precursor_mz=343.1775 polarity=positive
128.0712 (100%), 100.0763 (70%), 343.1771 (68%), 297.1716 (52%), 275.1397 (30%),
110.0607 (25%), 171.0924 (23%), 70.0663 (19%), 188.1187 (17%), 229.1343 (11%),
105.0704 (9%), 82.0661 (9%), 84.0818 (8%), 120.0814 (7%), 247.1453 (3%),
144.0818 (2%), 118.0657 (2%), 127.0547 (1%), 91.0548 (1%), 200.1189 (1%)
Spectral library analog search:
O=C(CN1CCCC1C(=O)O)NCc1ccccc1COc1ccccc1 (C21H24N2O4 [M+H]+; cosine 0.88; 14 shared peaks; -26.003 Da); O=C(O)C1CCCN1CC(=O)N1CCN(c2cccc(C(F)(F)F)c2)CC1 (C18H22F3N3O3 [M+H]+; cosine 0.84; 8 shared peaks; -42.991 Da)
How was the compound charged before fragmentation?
[M+H]+
Which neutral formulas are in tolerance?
C18H22N4O3 (+3.0 ppm), C13H20F2N8O (-7.6 ppm), C15H23F5N2O (-8.3 ppm); 46 CHNOPSFCl formulas within 10 ppm
Provide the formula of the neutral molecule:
C18H22N4O3
Which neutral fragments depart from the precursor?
CH2O2 (formic acid (or H2O + CO)) to 297.1716
SMILES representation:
O=C(CN1CCCC1C(=O)O)NCc1ccccc1Cn1cccn1
Instrument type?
Bruker timsTOF Pro 2
Collision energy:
stepped 20/40/60 eV
